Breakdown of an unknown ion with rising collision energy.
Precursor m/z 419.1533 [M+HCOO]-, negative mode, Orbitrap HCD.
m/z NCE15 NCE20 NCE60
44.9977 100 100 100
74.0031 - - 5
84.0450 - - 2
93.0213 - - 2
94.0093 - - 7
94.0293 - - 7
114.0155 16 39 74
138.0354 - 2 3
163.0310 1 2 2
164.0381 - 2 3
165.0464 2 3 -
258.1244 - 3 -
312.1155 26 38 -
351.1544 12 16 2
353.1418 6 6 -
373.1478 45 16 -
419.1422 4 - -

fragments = 373.1478 C19H19F2N4O2-; 114.0155 C5H2F2N-
formula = C19H20F2N4O2
smiles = c1(F)cncc(F)c1C(C)NC(=O)N1CC2CC(C1)c1cccc(=O)n1C2
